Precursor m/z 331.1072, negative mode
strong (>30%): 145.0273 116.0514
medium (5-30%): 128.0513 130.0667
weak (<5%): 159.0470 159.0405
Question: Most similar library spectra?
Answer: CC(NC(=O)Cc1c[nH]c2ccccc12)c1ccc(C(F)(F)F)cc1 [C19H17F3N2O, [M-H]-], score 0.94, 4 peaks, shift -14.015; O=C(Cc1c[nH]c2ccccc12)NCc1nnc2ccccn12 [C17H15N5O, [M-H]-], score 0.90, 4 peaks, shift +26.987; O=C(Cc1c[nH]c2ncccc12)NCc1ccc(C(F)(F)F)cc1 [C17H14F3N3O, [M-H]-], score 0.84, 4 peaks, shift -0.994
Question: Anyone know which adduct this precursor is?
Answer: [M-H]-
Question: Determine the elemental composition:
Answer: C18H15F3N2O
Question: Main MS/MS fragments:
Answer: 145.0273 C7H4F3-, 130.0667 C9H8N-
Question: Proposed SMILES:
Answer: O=C(Cc1c[nH]c2ccccc12)NCc1cccc(C(F)(F)F)c1
Question: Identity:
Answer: 2-(1H-indol-3-yl)-N-{[3-(trifluoromethyl)phenyl]methyl}acetamide
Question: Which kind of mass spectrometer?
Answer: Bruker timsTOF Pro 2
Question: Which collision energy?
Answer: 60 eV
Question: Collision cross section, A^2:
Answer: 174.3
